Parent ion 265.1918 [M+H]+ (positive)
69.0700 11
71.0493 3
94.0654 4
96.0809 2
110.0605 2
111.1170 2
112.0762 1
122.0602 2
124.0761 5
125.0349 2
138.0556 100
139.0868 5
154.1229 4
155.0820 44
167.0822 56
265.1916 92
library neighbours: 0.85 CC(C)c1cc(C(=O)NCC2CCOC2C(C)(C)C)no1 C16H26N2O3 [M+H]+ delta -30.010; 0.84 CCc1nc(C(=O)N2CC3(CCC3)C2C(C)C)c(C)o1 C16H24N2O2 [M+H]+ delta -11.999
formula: C15H24N2O2
fragments: 167.0822 C8H11N2O2+; 155.0820 C7H11N2O2+; 154.1229 C9H16NO+; 139.0868 C7H11N2O+; 138.0556 C7H8NO2+; 124.0761 C7H10NO+; 94.0654 C6H8N+; 69.0700 C5H9+
smiles: CCC1CCCCCN1C(=O)c1cc(C(C)C)on1
instrument: Bruker timsTOF Pro 2
collision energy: stepped 20/40/60 eV
ccs: 162.6
